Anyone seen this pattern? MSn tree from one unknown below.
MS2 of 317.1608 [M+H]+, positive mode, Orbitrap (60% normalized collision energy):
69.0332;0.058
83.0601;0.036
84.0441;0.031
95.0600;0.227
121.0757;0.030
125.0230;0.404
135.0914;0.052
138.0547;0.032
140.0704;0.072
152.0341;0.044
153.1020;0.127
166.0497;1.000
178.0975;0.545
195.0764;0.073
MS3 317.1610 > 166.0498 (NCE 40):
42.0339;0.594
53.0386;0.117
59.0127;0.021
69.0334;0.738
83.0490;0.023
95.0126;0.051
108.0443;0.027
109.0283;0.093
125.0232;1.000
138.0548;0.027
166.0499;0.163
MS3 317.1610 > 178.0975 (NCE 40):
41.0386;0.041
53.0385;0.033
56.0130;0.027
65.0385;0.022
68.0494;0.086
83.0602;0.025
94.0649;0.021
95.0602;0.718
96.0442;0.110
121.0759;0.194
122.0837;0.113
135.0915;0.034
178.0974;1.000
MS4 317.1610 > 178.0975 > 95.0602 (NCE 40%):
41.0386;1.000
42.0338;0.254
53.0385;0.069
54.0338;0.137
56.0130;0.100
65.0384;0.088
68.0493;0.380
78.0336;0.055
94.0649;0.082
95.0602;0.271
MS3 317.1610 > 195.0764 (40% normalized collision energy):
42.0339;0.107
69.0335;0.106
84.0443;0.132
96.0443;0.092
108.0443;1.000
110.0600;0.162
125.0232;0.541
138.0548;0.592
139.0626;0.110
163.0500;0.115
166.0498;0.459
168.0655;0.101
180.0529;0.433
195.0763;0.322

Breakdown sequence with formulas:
C16H21N4O3+ -(C8H13N3)-> C8H8NO3+
C16H21N4O3+ -(C7H9NO2)-> C9H12N3O+ -(C4H5NO)-> C5H7N2+
C16H21N4O3+ -(C7H10N2)-> C9H11N2O3+
{"formula": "C16H20N4O3", "smiles": "COc1cc(=O)n(C)cc1C(=O)N1CC(Cn2cc(C)cn2)C1"}
